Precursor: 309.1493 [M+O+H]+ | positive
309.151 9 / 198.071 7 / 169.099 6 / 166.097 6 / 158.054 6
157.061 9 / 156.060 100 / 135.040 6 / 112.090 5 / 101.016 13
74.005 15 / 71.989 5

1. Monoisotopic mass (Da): 292.1470
2. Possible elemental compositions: C7H19F3N6O3 (+0.1 ppm), C13H20N6S (+0.3 ppm), C10H18F2N6O2 (+4.0 ppm), C14H22F2O4 (-5.2 ppm), C15H18F2N4 (-9.7 ppm); 21 CHNOPSFCl formulas within 10 ppm
3. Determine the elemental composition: C13H20N6S
4. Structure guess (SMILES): CCc1nsc(N2CCn3c(C(C)C)nnc3C2C)n1
5. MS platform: Bruker timsTOF Pro 2
6. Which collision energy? 20/40/60 eV combined
7. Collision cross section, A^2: 165.1
